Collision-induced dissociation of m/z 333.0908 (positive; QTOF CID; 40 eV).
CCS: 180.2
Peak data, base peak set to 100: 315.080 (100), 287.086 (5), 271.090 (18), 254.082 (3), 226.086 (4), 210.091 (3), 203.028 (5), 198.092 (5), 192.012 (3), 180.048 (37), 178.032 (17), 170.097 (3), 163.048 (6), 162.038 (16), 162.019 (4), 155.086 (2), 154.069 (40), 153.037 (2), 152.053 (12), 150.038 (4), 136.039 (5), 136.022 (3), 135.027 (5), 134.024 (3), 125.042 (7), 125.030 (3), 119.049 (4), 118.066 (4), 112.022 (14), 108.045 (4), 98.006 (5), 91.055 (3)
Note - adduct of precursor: [M+H]+
Which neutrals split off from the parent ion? H2O (water) to 315.080
Formula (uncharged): C16H16N2O4S
Translate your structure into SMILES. O=C(O)c1cc(NC(=O)c2scnc2C2CCCC2)ccc1O
